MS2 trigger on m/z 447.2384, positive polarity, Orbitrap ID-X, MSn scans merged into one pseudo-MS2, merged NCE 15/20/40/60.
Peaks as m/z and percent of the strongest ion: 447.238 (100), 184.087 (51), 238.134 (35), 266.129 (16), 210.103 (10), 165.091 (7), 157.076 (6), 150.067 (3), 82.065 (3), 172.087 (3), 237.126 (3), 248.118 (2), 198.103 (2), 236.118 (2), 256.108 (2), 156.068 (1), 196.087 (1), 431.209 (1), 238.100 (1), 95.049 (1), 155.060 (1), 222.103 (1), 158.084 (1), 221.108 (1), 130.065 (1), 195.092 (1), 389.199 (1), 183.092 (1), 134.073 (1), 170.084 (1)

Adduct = [M+H]+
Candidate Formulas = C26H30N4O3 (-1.5 ppm), C15H35FN6O6S (-2.6 ppm), C13H29F3N10O4 (-3.2 ppm), C16H31ClF4N8 (+3.3 ppm), C23H40Cl2N2S (+4.9 ppm); 67 CHNOPSFCl formulas within 5 ppm
Formula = C26H30N4O3
Fragments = 266.129 C16H16N3O+; 238.134 C15H16N3+; 210.103 C13H12N3+; 184.087 C11H10N3+; 165.091 C10H13O2+; 157.076 C10H9N2+; 150.067 C9H10O2+; 82.065 C5H8N+
Groups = amide, methoxy, benzene ring, piperidine
Smiles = COc1ccc(CCNC(=O)C2CCN(c3ccc(-c4ccccc4)nn3)CC2)cc1OC
